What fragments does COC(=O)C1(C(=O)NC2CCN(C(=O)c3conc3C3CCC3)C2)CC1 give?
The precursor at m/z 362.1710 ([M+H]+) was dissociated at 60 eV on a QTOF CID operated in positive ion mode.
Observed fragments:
{"mass": [213.1235,127.0394,122.0603,113.0716,99.0443,95.0129,94.0290,70.0649], "rel": [0.085,0.647,0.119,0.152,0.127,1.000,0.085,0.369]}
Collision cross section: 187.2
